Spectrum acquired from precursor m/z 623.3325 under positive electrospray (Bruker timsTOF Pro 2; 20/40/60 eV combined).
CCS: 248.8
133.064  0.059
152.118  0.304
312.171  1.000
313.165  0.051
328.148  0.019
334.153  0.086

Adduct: [2M+H]+
Formula: C18H21N3O2
Fragments: 312.171 C18H22N3O2+; 152.118 C8H14N3+; 133.064 C9H9O+
Groups: amide; benzene ring; piperidine; pyrazole
Smiles: O=C(Cc1ccc2c(c1)CCO2)N1CCCC(c2ccn[nH]2)C1
